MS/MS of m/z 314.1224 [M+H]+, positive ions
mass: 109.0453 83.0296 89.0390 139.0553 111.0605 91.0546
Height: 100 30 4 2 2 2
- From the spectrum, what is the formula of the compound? C15H20FNO3S
- Which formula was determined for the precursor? C15H21FNO3S+
- MS2 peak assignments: 109.0453 C7H6F+, 89.0390 C7H5+, 83.0296 C5H4F+
- Structure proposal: COc1ccc(F)cc1CS(=O)CC(=O)NC1CCCC1
- Which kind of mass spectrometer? Bruker timsTOF Pro 2
- Which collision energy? 60 eV
- CCS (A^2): 167.4
